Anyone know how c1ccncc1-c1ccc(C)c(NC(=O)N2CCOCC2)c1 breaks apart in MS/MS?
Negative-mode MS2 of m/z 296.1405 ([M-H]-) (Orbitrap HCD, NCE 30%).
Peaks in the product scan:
mz,intensity,formula
41.998,62,CNO-
56.050,204,C3H6N-
68.050,29,C4H6N-
86.061,999,C4H8NO-
183.092,431,C12H11N2-
209.071,519,C13H9N2O-
296.140,440,C17H18N3O2-
